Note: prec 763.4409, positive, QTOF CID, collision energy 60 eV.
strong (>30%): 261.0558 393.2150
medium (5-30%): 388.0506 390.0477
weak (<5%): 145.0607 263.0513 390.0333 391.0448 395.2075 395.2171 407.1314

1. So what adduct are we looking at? [2M+Na]+
2. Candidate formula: C22H30N2O3
3. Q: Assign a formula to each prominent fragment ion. 393.2150 C22H30N2NaO3+
4. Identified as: 4-[1-(2,3-dihydro-1H-indene-5-carbonyl)piperidine-4-carbonyl]-2,6-dimethylmorpholine
5. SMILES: O=C(c1ccc2c(c1)CCC2)N1CCC(C(=O)N2CC(C)OC(C)C2)CC1
